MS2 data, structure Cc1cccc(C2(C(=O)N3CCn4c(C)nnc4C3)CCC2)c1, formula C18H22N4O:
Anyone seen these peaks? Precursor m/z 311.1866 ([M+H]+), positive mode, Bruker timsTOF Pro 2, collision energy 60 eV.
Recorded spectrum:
| No. | Product m/z | int | Ion |
| ---: | ---: | ---: | ---: |
| 1 | 84.056 | 4 | C3H6N3+ |
| 2 | 91.055 | 50 | C7H7+ |
| 3 | 96.056 | 4 | C4H6N3+ |
| 4 | 105.070 | 15 | C8H9+ |
| 5 | 110.072 | 14 | C5H8N3+ |
| 6 | 115.055 | 96 | C9H7+ |
| 7 | 117.070 | 100 | C9H9+ |
| 8 | 127.055 | 3 | C10H7+ |
| 9 | 128.062 | 11 | C10H8+ |
| 10 | 129.070 | 18 | C10H9+ |
| 11 | 130.078 | 9 | C10H10+ |
| 12 | 137.083 | 27 | C6H9N4+ |
| 13 | 144.081 | 3 | C10H10N+ |
| 14 | 145.102 | 4 | C11H13+ |
| 15 | 157.065 | 3 | C11H9O+ |
| 16 | 157.089 | 3 | C11H11N+ |
